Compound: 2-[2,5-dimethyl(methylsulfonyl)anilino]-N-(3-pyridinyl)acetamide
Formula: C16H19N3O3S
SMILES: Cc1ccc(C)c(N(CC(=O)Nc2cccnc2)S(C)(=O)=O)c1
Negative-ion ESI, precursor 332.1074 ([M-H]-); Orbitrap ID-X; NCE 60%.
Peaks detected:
Small peaks (<5%): [60.9747 [CHOS-], 78.9852]
Mid-size peaks (5-30%): [63.9618 [O2S-], 130.0652]
Big peaks (>30%): [93.0449]
